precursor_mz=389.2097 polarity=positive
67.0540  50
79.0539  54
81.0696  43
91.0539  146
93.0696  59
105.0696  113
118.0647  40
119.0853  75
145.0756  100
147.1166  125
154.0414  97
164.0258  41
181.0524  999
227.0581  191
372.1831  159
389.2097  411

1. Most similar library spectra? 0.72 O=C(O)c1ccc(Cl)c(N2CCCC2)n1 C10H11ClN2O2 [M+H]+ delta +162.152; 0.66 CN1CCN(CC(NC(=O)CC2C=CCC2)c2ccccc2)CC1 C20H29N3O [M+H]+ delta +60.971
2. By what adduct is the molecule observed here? [M+H]+
3. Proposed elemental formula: C21H29ClN4O
4. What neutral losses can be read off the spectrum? H3N (ammonia) to 372.1831
5. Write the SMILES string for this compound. O=C(c1ccc(Cl)c(N2CCCC2)n1)N1CCCCC12CC1CCC(C2)N1
6. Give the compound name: 1'-[5-chloro-6-(pyrrolidin-1-yl)pyridine-2-carbonyl]-8-azaspiro[bicyclo[3.2.1]octane-3,2'-piperidine]
7. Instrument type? Orbitrap ID-X
8. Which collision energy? NCE 20/45/60 merged
